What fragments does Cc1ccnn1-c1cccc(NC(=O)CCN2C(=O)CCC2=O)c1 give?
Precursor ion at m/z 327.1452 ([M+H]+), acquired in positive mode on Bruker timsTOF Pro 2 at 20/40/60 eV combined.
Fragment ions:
174.103 100
154.051 86
327.146 48
126.055 16
112.040 10
84.044 6
157.076 5
106.065 5
133.076 4
210.103 4
132.069 4
116.050 4
100.039 4
130.066 3
92.049 3
228.113 2
CCS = 171.6
